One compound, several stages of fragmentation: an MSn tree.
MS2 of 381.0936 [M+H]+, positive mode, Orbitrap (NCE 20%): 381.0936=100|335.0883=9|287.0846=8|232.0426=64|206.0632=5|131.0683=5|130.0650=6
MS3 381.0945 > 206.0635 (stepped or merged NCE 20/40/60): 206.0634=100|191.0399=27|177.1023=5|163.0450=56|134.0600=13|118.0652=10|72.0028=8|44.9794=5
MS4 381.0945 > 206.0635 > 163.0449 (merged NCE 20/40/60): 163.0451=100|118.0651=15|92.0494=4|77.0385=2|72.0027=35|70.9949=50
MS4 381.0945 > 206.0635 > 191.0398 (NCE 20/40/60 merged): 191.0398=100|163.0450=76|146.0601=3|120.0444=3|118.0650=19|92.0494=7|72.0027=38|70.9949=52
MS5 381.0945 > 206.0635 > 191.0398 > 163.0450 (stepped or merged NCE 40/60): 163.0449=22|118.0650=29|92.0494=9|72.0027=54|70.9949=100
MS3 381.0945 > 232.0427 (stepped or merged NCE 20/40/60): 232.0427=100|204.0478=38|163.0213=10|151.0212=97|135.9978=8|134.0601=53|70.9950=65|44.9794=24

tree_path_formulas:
C17H21N2O4S2+ -(C6H9NO3S)-> C11H12NOS+ -(C2H3O)-> C9H9NS+
C17H21N2O4S2+ -(C6H9NO3S)-> C11H12NOS+ -(CH3)-> C10H9NOS+ -(CO)-> C9H9NS+
C17H21N2O4S2+ -(C5H11NO2S)-> C12H10NO2S+
FORMULA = C17H20N2O4S2
SMILES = c1(OC)cccc(-c2nc(C)c(C(=O)NC(CCSC)C(=O)O)s2)c1
NAME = (2S)-2-[[2-(3-methoxyphenyl)-4-methyl-1,3-thiazole-5-carbonyl]amino]-4-methylsulfanylbutanoic acid
